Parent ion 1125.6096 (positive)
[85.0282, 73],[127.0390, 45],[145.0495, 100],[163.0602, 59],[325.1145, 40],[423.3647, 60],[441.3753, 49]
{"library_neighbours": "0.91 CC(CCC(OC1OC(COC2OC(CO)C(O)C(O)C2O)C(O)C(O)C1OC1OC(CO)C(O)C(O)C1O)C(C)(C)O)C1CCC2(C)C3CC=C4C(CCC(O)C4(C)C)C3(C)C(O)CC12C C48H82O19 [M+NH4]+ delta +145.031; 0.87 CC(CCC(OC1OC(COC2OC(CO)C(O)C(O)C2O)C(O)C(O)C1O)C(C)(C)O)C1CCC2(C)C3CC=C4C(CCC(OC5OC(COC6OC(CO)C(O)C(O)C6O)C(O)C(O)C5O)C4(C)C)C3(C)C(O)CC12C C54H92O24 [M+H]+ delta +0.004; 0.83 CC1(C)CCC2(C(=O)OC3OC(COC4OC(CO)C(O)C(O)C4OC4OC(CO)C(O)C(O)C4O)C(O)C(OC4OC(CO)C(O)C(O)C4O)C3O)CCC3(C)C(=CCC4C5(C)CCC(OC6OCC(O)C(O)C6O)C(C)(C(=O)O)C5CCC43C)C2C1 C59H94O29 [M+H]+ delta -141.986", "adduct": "[M+H]+", "neutral_mass": "1124.5979", "formula": "C54H92O24", "class": "Lipids and lipid-like molecules > Steroids and steroid derivatives > Steroidal glycosides", "np_class": "Terpenoids; Triterpenoids", "smiles": "CC(CCC(OC1OC(CO)C(O)C(O)C1OC1OC(CO)C(O)C(O)C1O)C(C)(C)O)C1CCC2(C)C3CC=C4C(CCC(OC5OC(COC6OC(CO)C(O)C(O)C6O)C(O)C(O)C5O)C4(C)C)C3(C)C(O)CC12C", "name": "Mogroside IV", "instrument": "Orbitrap ID-X", "collision_energy": "20% (normalized)"}
